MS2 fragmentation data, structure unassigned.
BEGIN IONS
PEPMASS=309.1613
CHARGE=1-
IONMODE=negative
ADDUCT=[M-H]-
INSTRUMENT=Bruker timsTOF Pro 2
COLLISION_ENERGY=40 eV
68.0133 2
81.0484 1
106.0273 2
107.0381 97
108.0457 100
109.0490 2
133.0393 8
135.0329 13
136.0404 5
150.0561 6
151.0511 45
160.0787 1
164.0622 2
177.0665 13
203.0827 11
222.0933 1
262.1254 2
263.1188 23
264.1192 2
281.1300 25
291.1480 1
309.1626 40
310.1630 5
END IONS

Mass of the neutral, [M-H]- basis: 309.1613 + 1.0073 = 310.1686 Da
10 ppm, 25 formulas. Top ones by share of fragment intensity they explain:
C19H22N2O2 +1.4 ppm, 95%
C14H23ClN6 +4.2 ppm, 96%
C12H19FN8O +6.4 ppm, 98%
The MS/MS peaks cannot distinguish C19H22N2O2 from C12H19FN8O. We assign C19H22N2O2 (+1.4 ppm error, RDBE 10).
Fragment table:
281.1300 C17H17N2O2-, loss of ethylene (C2H4)
263.1188 C17H15N2O-, loss of C2H6O
151.0511 C7H7N2O2-, loss of C12H14
108.0457 C6H6NO-, loss of C13H15NO
107.0381 C6H5NO-, loss of C13H16NO
Substructures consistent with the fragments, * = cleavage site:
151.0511 *N(*)C(=O)c1c[nH]c(C)cc1=O
108.0457 *c1c[nH]c(C)cc1=O
107.0381 *c1c[nH]c(C)cc1=O
The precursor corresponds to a C19H22N2O2 species with structure N1(C(=O)c2c[nH]c(C)cc2=O)CCCC1c1cc(C)ccc1C.
